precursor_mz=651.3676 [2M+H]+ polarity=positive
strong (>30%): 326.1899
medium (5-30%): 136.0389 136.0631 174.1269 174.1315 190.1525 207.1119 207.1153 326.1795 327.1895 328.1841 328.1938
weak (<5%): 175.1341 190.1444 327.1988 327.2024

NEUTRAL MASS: 325.1790
FORMULA: C19H23N3O2
FRAGMENTS: 207.1119 C11H15N2O2+, 174.1269 C12H16N+, 136.0389 C7H6NO2+
GROUPS: amide; aniline nitrogen; benzene ring; pyridine
SMILES: CCC1CN(C)c2ccccc2CN1C(=O)c1ccc(=O)n(C)c1
INSTRUMENT: Bruker timsTOF Pro 2
COLLISION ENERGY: 40 eV
CCS: 269.9
